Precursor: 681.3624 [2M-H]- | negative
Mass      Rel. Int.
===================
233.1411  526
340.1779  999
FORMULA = C18H23N5O2
SMILES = Cc1c[nH]cc1C(=O)N1CCC(c2cc(O)nc(N3CCCC3)n2)C1
INSTRUMENT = Bruker timsTOF Pro 2
COLLISION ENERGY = 20/40/60 eV combined
CCS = 252.7
